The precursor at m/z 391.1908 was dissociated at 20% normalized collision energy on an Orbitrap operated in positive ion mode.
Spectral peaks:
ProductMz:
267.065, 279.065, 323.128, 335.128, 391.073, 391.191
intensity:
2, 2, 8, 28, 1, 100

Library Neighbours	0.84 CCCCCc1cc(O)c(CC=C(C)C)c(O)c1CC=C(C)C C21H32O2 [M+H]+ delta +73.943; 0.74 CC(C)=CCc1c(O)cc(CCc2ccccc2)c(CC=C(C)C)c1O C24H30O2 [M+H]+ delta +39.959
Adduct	[M+H]+
Formula	C25H26O4
Fragments	335.128 C21H19O4+; 323.128 C20H19O4+
Neutral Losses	C4H8 (butene) to 335.128; C5H8 (isoprene (C5H8)) to 323.128
Class	Isoflavonoids / Isoflav-2-enes
Smiles	CC(C)=CCc1cc(-c2coc3c(CC=C(C)C)c(O)ccc3c2=O)ccc1O
Name	Erysubin f
